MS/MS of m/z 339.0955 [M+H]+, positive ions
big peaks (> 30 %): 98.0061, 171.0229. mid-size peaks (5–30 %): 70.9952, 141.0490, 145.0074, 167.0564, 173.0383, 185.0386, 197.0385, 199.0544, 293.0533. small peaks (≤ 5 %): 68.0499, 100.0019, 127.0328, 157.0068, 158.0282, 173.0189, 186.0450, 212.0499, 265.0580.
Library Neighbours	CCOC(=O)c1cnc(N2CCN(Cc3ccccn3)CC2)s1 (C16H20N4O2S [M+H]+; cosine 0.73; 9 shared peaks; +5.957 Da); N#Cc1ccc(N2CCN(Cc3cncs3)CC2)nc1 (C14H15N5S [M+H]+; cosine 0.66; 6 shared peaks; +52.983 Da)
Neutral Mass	338.0871
Formula	C14H18N4O2S2
Rdbe	8
Smiles	CCOC(=O)c1cnc(N2CCN(Cc3cscn3)CC2)s1
Instrument	Bruker timsTOF Pro 2
Collision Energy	40 eV
Ccs	183.7
